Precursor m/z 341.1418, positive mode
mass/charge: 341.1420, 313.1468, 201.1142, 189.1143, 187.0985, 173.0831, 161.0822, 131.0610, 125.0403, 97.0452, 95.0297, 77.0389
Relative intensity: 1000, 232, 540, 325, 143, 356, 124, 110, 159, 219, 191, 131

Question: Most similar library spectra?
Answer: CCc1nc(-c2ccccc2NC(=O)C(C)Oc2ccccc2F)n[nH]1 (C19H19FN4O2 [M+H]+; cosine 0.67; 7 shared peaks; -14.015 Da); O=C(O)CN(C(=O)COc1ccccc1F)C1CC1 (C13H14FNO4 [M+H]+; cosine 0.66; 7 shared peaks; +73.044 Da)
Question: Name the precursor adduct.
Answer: [M+H]+
Question: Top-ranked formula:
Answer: C18H17FN4O2
Question: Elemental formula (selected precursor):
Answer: C18H18FN4O2+
Question: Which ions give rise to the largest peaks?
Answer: 313.1468 C17H18FN4O+, 125.0403 C7H6FO+, 97.0452 C6H6F+, 95.0297 C6H4F+, 77.0389 C6H5+
Question: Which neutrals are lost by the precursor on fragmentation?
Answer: CO (carbon monoxide) to 313.1468
Question: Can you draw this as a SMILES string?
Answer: CCn1cnnc1-c1ccccc1NC(=O)COc1ccccc1F
Question: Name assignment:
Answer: N-[2-(4-ethyl-4H-1,2,4-triazol-3-yl)phenyl]-2-(2-fluorophenoxy)acetamide
Question: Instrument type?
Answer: Bruker timsTOF Pro 2
Question: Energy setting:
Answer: 20/40/60 eV combined
Question: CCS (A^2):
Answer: 177.2
